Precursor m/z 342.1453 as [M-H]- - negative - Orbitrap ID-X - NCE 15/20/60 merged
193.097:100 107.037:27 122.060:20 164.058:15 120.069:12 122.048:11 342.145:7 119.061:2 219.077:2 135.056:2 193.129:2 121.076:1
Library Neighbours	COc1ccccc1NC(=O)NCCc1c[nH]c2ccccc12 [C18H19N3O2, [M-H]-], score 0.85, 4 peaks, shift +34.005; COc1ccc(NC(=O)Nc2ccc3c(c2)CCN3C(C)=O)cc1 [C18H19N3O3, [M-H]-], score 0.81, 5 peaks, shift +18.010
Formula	C18H21N3O4
Fragments	193.097 C10H13N2O2-; 164.058 C8H8N2O2-; 122.060 C7H8NO-; 120.069 C7H8N2-; 107.037 C6H5NO-
Smiles	CCOC(=O)c1cc(NC(=O)Nc2cccc(OC)c2)c(C)nc1C
